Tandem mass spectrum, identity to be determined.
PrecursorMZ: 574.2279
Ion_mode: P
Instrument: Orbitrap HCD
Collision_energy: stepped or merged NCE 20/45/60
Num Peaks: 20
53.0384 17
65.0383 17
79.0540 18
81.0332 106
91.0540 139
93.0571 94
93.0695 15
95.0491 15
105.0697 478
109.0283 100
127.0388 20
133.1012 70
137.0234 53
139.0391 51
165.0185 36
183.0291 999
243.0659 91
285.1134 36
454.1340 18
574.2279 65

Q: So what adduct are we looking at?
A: [M+H]+
Q: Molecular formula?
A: C33H35NO6S
Q: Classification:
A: Anilides
Q: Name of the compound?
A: TW-37
Q: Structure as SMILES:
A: CC(C)(C)c1ccccc1S(=O)(=O)c1ccc(NC(=O)c2cc(Cc3ccccc3C(C)C)c(O)c(O)c2O)cc1
